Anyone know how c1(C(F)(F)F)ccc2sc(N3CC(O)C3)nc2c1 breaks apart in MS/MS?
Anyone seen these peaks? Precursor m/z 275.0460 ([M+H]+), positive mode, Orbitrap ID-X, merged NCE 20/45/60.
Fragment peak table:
(184.0026,59) = C8H4F2NS+
(204.0088,337) = C8H5F3NS+
(231.0198,793) = C9H6F3N2S+
(257.0354,28) = C11H8F3N2S+
(275.0461,999) = C11H10F3N2OS+
